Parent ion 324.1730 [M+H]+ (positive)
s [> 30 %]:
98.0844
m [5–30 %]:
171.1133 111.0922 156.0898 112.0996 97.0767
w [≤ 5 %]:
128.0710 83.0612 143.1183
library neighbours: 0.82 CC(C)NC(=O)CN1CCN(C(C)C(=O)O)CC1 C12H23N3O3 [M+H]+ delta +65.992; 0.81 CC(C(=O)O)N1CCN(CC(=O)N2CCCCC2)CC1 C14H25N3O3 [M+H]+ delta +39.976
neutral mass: 323.1645
candidate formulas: C13H23F2N3O4 (+0.2 ppm), C16H22FN3O3 (+3.7 ppm), C9H19F2N9O2 (+8.5 ppm), C14H22ClN7 (+9.9 ppm); 31 CHNOPSFCl formulas within 10 ppm
formula: C16H22FN3O3
precursor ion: C16H23FN3O3+
fragments: 171.1133 C8H15N2O2+; 111.0922 C6H11N2+; 98.0844 C5H10N2+
smiles: COC(=O)CN1CCN(CCC(=O)Nc2cccc(F)c2)CC1
instrument: Bruker timsTOF Pro 2
collision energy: 40 eV
ccs: 182.9
